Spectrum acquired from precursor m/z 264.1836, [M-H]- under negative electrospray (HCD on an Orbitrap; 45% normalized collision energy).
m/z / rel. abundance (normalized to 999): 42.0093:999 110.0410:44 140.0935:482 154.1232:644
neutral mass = 265.1903
formula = C13H23N5O
precursor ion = C13H22N5O-
groups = amide
smiles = CC(CN(C)C(=O)C1CCCC1(C)C)c1nn[nH]n1
